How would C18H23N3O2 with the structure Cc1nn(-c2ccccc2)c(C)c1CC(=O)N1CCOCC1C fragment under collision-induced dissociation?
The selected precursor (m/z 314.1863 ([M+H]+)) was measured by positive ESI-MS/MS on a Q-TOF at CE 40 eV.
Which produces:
s, > 30 %: m/z 185.1079
m, 5–30 %: m/z 144.0814; 213.1030; 314.1868
w, ≤ 5 %: m/z 102.0917; 130.0653
CCS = 181.4
